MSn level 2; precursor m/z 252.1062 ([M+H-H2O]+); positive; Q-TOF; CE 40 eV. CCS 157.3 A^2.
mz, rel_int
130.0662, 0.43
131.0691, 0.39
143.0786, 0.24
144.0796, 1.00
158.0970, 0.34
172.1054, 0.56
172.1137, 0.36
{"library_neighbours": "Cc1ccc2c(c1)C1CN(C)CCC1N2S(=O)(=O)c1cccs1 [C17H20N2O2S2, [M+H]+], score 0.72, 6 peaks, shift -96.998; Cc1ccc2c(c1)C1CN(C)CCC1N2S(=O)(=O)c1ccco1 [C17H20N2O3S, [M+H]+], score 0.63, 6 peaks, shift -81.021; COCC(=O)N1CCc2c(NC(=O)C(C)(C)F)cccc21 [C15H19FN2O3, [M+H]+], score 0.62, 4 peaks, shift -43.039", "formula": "C13H19NO3S", "smiles": "Cc1ccc(NCC2(C)COC2)cc1S(C)(=O)=O"}
